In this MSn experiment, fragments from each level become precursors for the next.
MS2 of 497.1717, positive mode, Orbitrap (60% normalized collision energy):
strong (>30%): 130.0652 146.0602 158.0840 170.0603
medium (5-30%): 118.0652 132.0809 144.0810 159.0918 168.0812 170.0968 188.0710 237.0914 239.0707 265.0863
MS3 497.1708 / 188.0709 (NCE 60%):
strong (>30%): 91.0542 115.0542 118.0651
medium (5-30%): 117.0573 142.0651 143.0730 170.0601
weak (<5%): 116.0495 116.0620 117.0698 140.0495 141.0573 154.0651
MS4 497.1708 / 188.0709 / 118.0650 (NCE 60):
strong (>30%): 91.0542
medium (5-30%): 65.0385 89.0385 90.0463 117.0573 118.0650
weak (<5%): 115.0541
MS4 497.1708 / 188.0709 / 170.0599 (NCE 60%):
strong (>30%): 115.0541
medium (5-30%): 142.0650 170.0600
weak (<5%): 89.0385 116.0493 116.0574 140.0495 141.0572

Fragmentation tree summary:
C29H25N2O6+, minus C18H15NO4 gives C11H10NO2+, minus C3H2O2 gives C8H8N+
C29H25N2O6+, minus C18H15NO4 gives C11H10NO2+, minus H2O gives C11H8NO+
- Which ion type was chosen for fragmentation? [M+H]+
- What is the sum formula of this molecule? C29H24N2O6
- Assigned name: EiM07-19711
- Can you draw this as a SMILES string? CC(Oc1ccc2c(-c3ccccc3)cc(=O)oc2c1)C(=O)NC(Cc1c[nH]c2ccccc12)C(=O)O
